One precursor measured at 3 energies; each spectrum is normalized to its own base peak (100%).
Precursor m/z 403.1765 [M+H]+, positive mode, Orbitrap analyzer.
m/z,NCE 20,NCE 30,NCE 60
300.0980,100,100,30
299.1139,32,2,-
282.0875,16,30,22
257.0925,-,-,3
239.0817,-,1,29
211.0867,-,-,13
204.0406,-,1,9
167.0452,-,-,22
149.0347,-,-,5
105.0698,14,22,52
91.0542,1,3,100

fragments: 282.0875 C15H12N3O3+, 239.0817 C14H11N2O2+, 105.0698 C8H9+, 91.0542 C7H7+
formula: C23H22N4O3
smiles: CC(NC(=O)c1cn(C)c2c(=O)n(Cc3ccccc3)c(=O)[nH]c12)c1ccccc1
